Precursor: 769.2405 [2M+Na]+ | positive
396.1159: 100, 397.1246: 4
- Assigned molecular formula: C19H20FN3O2S
- Instrument: Bruker timsTOF Pro 2
- Collision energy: 20/40/60 eV combined
- Collision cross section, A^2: 270.8
